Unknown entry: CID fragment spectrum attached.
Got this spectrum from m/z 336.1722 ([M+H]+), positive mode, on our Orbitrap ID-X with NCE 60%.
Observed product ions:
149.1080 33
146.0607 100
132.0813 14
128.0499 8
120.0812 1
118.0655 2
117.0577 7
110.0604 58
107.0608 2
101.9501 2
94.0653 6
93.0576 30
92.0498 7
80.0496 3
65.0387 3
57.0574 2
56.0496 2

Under [M+H]+, neutral M equals 336.1722 - 1.0073 = 335.1649 Da.
Searched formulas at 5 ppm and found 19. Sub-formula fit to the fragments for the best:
C18H26NO3P -0.3 ppm, 87%
C17H22FN3O3 +1.2 ppm, 99%
C11H23FN7O2P +4.3 ppm, 97%
C20H21N3O2 +4.6 ppm, 99%
Result: C20H21N3O2 (+4.6 ppm, RDBE 12). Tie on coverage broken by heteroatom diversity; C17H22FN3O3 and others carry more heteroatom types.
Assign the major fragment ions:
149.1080 C9H13N2+, loss of C11H9NO2
146.0607 C9H8NO+, loss of C11H14N2O
132.0813 C9H10N+, loss of C11H12N2O2
128.0499 C9H6N+, loss of C11H16N2O2
110.0604 C6H8NO+, loss of C14H14N2O
93.0576 C6H7N+, loss of C14H15N2O2
92.0498 C6H6N+, loss of C14H16N2O2
Fragment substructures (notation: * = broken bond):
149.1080 *N(Cc1ccccn1)C1CC1
146.0607 *C1CC(=O)Nc2ccccc21
110.0604 *CC(=O)N(C*)C1CC1
93.0576 *Cc1ccccn1
Annotation: O=C1CC(CC(=O)N(Cc2ccccn2)C2CC2)c2ccccc2N1, C20H21N3O2
